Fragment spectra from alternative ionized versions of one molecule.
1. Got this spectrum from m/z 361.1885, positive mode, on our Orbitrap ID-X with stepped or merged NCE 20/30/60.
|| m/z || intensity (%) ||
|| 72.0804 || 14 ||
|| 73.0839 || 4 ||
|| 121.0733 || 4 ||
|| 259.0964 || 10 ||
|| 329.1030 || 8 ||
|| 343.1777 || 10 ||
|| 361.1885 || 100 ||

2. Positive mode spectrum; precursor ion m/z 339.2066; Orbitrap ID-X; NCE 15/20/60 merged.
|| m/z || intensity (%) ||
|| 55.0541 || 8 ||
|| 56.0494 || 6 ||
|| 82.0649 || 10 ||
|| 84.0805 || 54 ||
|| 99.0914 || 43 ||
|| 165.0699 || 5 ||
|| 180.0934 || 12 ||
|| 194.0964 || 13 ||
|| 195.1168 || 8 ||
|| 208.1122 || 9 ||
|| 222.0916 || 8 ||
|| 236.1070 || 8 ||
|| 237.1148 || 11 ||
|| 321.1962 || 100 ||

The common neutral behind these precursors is 338.1993 from 361.1885 as [M+Na]+, 338.1993 from 339.2066 as [M+H]+.
Q: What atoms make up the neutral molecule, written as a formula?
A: C21H26N2O2
Q: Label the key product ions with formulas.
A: from the [M+Na]+ precursor, 343.1777 C21H24N2NaO+; 259.0964 C16H14NNaO+; 121.0733 C5H10N2Na+; 72.0804 C4H10N+
Q: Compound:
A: 2-hydroxy-2,2-bis(3-methylphenyl)-N-(1-piperidinyl)acetamide
Q: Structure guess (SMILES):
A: Cc1cccc(C(O)(C(=O)NN2CCCCC2)c2cccc(C)c2)c1
